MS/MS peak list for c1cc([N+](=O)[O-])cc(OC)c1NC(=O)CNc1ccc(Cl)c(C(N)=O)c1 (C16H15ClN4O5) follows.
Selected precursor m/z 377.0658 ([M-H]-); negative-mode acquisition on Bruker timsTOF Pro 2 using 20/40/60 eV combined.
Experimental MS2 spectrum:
[122.026/35 133.018/2 149.012/2 152.023/65 167.046/14 179.010/22 302.033/3 334.060/5 345.040/4 377.066/100]
Collision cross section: 190.9
